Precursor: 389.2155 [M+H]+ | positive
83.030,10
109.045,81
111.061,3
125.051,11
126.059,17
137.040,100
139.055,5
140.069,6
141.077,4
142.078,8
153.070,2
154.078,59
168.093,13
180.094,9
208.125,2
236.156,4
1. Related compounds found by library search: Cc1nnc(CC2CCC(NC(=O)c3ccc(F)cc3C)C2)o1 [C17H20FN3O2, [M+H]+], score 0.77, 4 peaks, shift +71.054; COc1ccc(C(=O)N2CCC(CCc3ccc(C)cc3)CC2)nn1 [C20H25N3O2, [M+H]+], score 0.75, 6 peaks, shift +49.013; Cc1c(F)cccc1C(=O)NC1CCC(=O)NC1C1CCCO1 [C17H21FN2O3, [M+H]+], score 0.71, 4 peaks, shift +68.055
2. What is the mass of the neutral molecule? 388.2075
3. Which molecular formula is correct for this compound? C21H26F2N4O
4. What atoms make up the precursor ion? C21H27F2N4O+
5. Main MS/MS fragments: 180.094 C9H11FN3+, 168.093 C8H11FN3+, 154.078 C7H9FN3+, 142.078 C6H9FN3+, 137.040 C8H6FO+, 126.059 C6H7FN2+, 125.051 C6H6FN2+, 109.045 C7H6F+
6. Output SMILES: CCc1ncnc(N2CCC(C(C)NC(=O)c3ccc(F)c(C)c3)CC2)c1F
7. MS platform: Bruker timsTOF Pro 2
8. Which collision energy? 60 eV
9. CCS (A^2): 195.3
